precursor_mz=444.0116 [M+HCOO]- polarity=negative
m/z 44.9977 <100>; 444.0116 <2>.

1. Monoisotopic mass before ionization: 399.0140
2. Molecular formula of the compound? C16H18BrNO4S
3. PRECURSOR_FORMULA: C17H19BrNO6S-
4. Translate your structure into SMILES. O=C(C1CC12CCS(=O)(=O)CC2)N1CCOc2c(Br)cccc21
5. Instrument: Orbitrap ID-X
6. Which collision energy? NCE 15/20/60 merged
